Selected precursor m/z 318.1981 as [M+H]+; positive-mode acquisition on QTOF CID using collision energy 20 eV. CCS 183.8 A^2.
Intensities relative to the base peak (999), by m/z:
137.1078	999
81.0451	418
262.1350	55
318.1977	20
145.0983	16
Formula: C18H24FN3O
Precursor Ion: C18H25FN3O+
Fragments: 262.1350 C14H17FN3O+, 137.1078 C8H13N2+, 81.0451 C4H5N2+
Groups: tertiary amine; benzene ring; morpholine; pyrazole; aryl fluoride
Smiles: CC(C)(C)n1cc(CN2CCOC(c3cccc(F)c3)C2)cn1
